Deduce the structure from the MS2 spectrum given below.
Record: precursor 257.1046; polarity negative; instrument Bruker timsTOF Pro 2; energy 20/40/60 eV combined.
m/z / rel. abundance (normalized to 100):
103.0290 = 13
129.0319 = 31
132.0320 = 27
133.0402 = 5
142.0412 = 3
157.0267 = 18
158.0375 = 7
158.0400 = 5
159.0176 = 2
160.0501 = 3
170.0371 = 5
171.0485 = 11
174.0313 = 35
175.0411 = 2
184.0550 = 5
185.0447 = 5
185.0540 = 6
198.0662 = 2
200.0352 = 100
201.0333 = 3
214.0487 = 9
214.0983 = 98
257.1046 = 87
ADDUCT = [M-H]-
FORMULA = C13H14N4O2
GROUPS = benzene ring, imidazole
NAME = 4-[3-(2-methylpropyl)-1,2,4-oxadiazol-5-yl]-2,3-dihydro-1H-1,3-benzodiazol-2-one
SMILES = CC(C)Cc1noc(-c2cccc3[nH]c(=O)[nH]c23)n1
